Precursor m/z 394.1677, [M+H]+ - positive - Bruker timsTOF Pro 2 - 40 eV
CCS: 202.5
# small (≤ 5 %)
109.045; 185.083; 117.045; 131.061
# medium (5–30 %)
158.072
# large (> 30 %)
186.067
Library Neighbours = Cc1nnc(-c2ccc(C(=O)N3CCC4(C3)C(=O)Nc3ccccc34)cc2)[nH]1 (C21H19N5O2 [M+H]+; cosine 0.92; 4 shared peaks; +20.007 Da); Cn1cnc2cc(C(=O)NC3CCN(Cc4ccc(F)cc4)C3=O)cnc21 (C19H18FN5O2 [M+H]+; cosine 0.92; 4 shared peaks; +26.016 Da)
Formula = C21H20FN5O2
Diagnostic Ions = 109.045 = fluorobenzyl
Rdbe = 14
Name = N-{1-[(4-fluorophenyl)methyl]-2-oxopyrrolidin-3-yl}-4-(1-methyl-1H-1,2,4-triazol-3-yl)benzamide
Smiles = N(C(=O)c1ccc(-c2ncn(C)n2)cc1)C1CCN(Cc2ccc(F)cc2)C1=O
